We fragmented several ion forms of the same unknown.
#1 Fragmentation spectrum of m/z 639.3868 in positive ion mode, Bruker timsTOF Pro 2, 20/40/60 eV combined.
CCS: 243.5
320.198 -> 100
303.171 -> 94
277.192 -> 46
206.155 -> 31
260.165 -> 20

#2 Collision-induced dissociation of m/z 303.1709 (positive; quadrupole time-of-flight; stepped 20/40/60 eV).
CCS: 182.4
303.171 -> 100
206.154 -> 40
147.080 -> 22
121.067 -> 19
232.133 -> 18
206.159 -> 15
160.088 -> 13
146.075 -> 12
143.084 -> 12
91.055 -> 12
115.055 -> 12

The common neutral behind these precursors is 319.1898 from 639.3868 as [2M+H]+; 319.1902 from 303.1709 as [M+H-NH3]+.
1. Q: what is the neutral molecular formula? C17H25N3O3
2. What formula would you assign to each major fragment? from the [2M+H]+ precursor, 320.198 C17H26N3O3+; 303.171 C17H23N2O3+; 277.192 C16H25N2O2+; 260.165 C16H22NO2+; 206.155 C13H20NO+
3. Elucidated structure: COc1cccc(CC2CCN(C(=O)CCNC(N)=O)CC2)c1
